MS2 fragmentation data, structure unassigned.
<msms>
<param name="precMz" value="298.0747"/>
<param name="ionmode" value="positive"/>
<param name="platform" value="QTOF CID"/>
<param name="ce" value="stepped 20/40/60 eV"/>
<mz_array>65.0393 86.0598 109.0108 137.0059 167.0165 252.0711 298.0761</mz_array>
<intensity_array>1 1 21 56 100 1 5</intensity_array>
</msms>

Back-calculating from [M+H]+, 298.0747 - 1.0073 yields a neutral mass of 297.0674 Da.
Formula: C13H15NO5S, +1.1 ppm, RDBE 7 (one of 46 candidates at 10 ppm).
Diagnostic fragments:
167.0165 C8H7O2S+, loss of C5H9NO3
137.0059 C7H5OS+, loss of C6H11NO4
109.0108 C6H5S+, loss of C7H11NO5
The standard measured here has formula C13H15NO5S and structure O=C(O)C1CN(C(=O)c2cc3c(s2)CCOC3)CCO1.
